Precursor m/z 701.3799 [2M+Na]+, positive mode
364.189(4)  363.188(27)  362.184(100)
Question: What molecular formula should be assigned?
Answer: C20H25N3O2
Question: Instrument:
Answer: Bruker timsTOF Pro 2
Question: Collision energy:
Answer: 40 eV
Question: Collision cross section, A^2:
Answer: 272.4
